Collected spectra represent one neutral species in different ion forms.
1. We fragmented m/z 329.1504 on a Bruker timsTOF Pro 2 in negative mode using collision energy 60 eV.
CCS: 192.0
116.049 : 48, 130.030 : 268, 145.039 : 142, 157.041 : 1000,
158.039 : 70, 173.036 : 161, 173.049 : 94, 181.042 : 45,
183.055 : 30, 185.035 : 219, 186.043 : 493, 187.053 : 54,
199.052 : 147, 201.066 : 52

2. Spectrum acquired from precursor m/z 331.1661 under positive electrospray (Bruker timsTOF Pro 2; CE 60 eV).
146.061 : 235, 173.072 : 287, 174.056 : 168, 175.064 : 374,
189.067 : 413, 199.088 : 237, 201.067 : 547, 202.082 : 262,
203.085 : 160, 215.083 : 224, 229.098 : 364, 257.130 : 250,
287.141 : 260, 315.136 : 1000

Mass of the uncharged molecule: 330.1577 from 329.1504 as [M-H]-; 330.1588 from 331.1661 as [M+H]+.
1. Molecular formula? C18H22N2O4
2. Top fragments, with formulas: from the [M-H]- precursor, 199.052 C11H7N2O2-; 186.043 C10H6N2O2-; 185.035 C10H5N2O2-; 173.049 C10H7NO2-; 157.041 C9H5N2O-
3. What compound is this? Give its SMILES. COc1cc2nccc(N3CCCC(CC(=O)O)C3)c2cc1OC
